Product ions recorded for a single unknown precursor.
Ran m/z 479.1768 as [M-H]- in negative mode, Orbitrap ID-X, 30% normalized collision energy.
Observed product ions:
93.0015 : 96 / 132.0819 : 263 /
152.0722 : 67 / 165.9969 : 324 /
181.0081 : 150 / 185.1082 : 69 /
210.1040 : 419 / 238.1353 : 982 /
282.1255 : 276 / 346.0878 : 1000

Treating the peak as [M-H]- leaves a neutral of 479.1768 + 1.0073 = 480.1841 Da.
145 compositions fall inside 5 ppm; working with C25H28N4O4S (+2.0 ppm; RDBE 14).
Can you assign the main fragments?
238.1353 C15H16N3-, loss of C10H11NO4S
185.1082 C12H13N2-, loss of C13H14N2O4S
181.0081 C7H5N2O2S-, loss of C18H22N2O2
165.9969 C7H4NO2S-, loss of C18H23N3O2
152.0722 C8H10NO2-, loss of C17H17N3O2S
132.0819 C9H10N-, loss of C16H17N3O4S
Here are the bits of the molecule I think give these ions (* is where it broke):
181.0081 *N(*)S(=O)(=O)c1ccc(C#N)cc1
165.9969 *S(=O)(=O)c1ccc(C#N)cc1
132.0819 *N1CCCc2ccccc21
We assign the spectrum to 1-(4-CYANOBENZENESULFONYL)-N-[1-OXO-1-(1,2,3,4-TETRAHYDROQUINOLIN-1-YL)PROPAN-2-YL]PIPERIDINE-4-CARBOXAMIDE, formula C25H28N4O4S, SMILES CC(NC(=O)C1CCN(S(=O)(=O)c2ccc(C#N)cc2)CC1)C(=O)N1CCCc2ccccc21.
Positional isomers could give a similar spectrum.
